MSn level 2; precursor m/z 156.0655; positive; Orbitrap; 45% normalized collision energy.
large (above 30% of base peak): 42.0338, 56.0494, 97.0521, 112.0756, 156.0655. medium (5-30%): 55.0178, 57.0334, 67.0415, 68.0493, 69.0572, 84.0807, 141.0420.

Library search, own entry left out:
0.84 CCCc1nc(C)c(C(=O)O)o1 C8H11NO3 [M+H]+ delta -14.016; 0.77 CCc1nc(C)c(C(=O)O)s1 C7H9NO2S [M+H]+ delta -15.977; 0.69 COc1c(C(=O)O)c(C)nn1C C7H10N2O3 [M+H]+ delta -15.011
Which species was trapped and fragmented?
[M+H]+
Candidate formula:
C7H9NO3
Which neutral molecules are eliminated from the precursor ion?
CH3 (a methyl radical) to 141.0420, CO2 (carbon dioxide) to 112.0756
Equivalents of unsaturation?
4
Substructures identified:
carboxylic acid
2D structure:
C(C)c1nc(C)c(C(=O)O)o1
